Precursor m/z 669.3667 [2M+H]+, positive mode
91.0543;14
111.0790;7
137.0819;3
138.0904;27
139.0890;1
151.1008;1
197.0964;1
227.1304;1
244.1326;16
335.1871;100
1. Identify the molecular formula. C20H22N4O
2. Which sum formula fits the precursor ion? C40H45N8O2+
3. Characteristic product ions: 91.0543 = benzyl/tropylium
4. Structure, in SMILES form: Cc1nnc2n1CCN(Cc1ccc(OCc3ccccc3)cc1)C2
5. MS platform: Bruker timsTOF Pro 2
6. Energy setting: 60 eV
7. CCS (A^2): 264.6
